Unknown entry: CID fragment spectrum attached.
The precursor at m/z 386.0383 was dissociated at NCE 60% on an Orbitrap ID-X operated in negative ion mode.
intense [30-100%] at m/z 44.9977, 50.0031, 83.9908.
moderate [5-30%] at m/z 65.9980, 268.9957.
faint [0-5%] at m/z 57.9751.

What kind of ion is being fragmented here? [M+HCOO]-
Formula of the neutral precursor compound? C14H13ClFN3O2S
Q: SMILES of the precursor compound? CCNC(=O)c1nc(C(=O)NCc2ccc(F)c(Cl)c2)cs1
